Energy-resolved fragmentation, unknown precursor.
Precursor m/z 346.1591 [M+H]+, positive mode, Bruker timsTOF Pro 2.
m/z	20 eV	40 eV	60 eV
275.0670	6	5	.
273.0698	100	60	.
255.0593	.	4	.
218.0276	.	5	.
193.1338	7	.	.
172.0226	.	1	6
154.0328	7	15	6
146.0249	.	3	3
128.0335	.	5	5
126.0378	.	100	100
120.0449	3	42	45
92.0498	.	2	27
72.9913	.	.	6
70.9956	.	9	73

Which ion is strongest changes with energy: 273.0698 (C14H13N2O2S+) at the low end, 126.0378 (C6H8NS+) at the high end.
Candidate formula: C18H23N3O2S
Candidate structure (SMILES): CCc1nc(CC(=O)Nc2ccccc2C(=O)NC(C)CC)cs1
Best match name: N-(butan-2-yl)-2-[2-(2-ethyl-1,3-thiazol-4-yl)acetamido]benzamide
